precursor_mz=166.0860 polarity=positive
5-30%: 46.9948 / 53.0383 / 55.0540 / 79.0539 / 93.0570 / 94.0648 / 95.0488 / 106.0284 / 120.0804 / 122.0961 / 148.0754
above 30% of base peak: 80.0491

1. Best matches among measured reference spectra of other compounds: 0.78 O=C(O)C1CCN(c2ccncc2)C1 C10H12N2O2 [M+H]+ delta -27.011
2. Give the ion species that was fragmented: [M+H]+
3. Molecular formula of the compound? C9H11NO2
4. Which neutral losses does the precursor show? H2O (water) to 148.0754; CH2O2 (formic acid (or H2O + CO)) to 120.0804
5. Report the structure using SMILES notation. O=C(O)c1cc2n(c1)CCCC2
6. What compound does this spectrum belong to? 5,6,7,8-tetrahydroindolizine-2-carboxylic acid
7. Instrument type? Orbitrap ID-X
8. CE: 60% (normalized)
